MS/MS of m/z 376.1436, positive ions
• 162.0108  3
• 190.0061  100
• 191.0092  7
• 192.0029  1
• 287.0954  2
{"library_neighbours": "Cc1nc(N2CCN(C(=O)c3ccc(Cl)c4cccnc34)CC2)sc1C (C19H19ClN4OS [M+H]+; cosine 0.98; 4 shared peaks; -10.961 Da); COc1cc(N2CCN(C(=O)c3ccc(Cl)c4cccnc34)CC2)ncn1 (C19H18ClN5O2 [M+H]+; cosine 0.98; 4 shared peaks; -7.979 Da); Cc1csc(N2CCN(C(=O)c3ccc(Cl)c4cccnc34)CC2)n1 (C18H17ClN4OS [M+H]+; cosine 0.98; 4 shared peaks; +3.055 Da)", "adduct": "[M+H]+", "neutral_mass": "375.1350", "formula": "C19H22ClN3O3", "precursor_ion": "C19H23ClN3O3+", "smiles": "CN(CC(=O)O)C1CCCN(C(=O)c2ccc(Cl)c3cccnc23)CC1", "instrument": "Bruker timsTOF Pro 2", "collision_energy": "40 eV", "ccs": "181.5"}
